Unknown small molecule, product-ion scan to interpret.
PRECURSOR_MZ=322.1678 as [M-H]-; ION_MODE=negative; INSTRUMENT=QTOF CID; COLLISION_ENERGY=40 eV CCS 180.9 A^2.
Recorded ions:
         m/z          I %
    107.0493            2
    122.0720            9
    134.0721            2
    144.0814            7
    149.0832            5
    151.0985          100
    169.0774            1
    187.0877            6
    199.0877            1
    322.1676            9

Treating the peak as [M-H]- leaves a neutral of 322.1678 + 1.0073 = 323.1751 Da.
Q: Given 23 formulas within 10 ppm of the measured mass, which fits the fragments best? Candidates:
C18H21N5O +1.4 ppm, 100%
C15H22FN5O2 -2.1 ppm, 100%
C16H26N3O2P -3.7 ppm, 100%
C17H26ClN3O -4.2 ppm, 98%
C15H25N5OS -9.0 ppm, 100%
Result: C18H21N5O (+1.4 ppm, RDBE 11). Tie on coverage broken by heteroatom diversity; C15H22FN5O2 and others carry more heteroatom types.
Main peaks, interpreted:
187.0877 C11H11N2O-, loss of C7H9N3
151.0985 C7H11N4-, loss of C11H9NO
149.0832 C7H9N4-, loss of C11H11NO
144.0814 C10H10N-, loss of C8H10N4O
122.0720 C6H8N3-, loss of C12H12N2O
Match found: C18H21N5O / Cc1ccc2[nH]c(C(=O)N3CCC(c4nnc[nH]4)CC3)cc2c1C
